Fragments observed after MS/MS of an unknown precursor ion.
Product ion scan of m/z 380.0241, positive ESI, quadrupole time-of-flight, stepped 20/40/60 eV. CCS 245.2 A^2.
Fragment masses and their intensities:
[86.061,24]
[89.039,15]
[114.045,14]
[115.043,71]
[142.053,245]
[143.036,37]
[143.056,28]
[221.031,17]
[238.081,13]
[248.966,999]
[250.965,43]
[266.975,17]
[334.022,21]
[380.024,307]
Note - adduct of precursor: [M+H]+. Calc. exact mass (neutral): 379.0168. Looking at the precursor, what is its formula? C15H15BrN3O4+. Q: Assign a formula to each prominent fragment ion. 248.966 C10H6BrN2O+; 143.036 C6H7O4+; 142.053 C9H6N2+. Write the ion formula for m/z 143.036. C6H7O4+. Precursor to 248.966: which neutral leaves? C5H9NO3. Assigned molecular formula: C15H14BrN3O4. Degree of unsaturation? 10. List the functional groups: carboxylic acid; amide; benzene ring; morpholine; pyrazole; aryl bromide. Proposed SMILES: O=C(O)C1CN(C(=O)c2ccn(-c3cccc(Br)c3)n2)CCO1.
